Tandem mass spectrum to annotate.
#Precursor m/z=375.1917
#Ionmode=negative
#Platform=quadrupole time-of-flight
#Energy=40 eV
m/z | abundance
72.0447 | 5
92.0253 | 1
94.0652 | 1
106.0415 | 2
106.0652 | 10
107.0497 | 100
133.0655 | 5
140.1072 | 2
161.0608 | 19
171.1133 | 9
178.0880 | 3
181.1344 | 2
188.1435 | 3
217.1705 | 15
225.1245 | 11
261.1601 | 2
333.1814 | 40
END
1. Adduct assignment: [M-H]-
2. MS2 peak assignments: 333.1814 C18H25N2O4-; 225.1245 C11H17N2O3-; 171.1133 C8H15N2O2-; 161.0608 C10H9O2-; 133.0655 C9H9O-; 107.0497 C7H7O-; 106.0652 C7H8N-; 72.0447 C3H6NO-
3. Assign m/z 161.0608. C10H9O2-
4. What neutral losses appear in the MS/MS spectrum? C2H2O (ketene) to 333.1814
5. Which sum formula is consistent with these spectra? C20H28N2O5
6. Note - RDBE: 8
7. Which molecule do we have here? 2-(N-{1-[2-(3-methylphenoxy)propanoyl]azepan-4-yl}acetamido)acetic acid
8. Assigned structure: CC(=O)N(CC(=O)O)C1CCCN(C(=O)C(C)Oc2cccc(C)c2)CC1
